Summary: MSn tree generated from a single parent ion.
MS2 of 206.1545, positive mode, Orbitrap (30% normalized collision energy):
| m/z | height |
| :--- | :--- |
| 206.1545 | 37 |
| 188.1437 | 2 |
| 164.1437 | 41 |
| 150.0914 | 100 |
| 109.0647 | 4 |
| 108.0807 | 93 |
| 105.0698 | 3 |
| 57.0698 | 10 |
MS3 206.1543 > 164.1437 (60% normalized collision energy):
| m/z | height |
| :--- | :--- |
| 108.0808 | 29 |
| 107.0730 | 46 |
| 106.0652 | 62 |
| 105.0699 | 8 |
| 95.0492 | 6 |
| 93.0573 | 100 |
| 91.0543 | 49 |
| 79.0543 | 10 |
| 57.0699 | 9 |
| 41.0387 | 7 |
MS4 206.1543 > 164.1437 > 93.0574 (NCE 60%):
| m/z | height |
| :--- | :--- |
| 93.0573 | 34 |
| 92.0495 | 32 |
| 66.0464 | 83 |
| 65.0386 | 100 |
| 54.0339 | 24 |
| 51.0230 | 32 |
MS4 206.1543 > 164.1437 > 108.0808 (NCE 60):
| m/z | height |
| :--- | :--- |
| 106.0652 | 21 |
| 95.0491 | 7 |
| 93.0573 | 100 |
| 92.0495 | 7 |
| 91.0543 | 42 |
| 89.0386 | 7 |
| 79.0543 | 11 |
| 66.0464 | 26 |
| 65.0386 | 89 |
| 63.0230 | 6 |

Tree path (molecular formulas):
C13H20NO+ -(C2H2O)-> C11H18N+ -(C4H8)-> C7H10N+
Adduct	[M+H]+
Formula	C13H19NO
Class	Anilides
Smiles	CCCCc1ccc(NC(C)=O)c(C)c1
